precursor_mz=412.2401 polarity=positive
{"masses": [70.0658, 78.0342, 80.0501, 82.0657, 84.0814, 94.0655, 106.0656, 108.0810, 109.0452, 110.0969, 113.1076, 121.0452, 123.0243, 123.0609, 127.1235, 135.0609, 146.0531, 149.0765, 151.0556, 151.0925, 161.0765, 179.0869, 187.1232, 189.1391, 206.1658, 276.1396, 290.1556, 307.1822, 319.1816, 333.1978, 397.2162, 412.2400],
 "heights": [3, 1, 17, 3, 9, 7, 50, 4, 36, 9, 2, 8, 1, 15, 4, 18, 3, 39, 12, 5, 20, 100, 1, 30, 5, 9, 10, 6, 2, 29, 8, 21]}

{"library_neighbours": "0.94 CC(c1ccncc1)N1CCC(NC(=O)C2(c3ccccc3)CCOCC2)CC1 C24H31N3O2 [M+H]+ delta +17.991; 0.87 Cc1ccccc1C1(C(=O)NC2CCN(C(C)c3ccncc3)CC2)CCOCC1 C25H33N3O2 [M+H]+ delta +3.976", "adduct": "[M+H]+", "formula": "C24H30FN3O2", "smiles": "CC(c1ccncc1)N1CCC(NC(=O)C2(c3ccc(F)cc3)CCOCC2)CC1", "instrument": "Bruker timsTOF Pro 2", "collision_energy": "40 eV", "ccs": "200.5"}
